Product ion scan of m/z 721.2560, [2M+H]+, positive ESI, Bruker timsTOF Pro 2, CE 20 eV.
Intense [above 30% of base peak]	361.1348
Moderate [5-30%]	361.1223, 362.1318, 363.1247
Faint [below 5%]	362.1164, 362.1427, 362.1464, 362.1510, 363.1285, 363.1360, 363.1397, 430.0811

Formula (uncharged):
C17H20N4O3S
